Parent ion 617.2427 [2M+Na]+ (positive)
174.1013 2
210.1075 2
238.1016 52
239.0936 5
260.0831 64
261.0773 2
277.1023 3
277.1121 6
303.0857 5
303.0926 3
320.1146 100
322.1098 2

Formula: C12H19N5O2S
Fragments: 260.0831 C11H15N3NaOS+
Rdbe: 6
Smiles: CC(Sc1nnc(C(C)C)n1C1CC1)C(=O)NC(N)=O
Name: (2-{[4-cyclopropyl-5-(propan-2-yl)-4H-1,2,4-triazol-3-yl]sulfanyl}propanoyl)urea
Instrument: Bruker timsTOF Pro 2
Collision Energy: stepped 20/40/60 eV
Ccs: 240.1
